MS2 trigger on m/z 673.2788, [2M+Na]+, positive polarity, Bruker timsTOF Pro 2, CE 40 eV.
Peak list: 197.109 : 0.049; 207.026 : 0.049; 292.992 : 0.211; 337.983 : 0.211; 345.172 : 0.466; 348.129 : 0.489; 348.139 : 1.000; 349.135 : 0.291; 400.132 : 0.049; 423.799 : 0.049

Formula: C17H24ClNO3
Name: 2-(3-chlorophenyl)-1-[3-(2-hydroxyethyl)-4-(hydroxymethyl)pyrrolidin-1-yl]-2-methylpropan-1-one
Smiles: OCC1CN(C(=O)C(C)(C)c2cccc(Cl)c2)CC1CCO
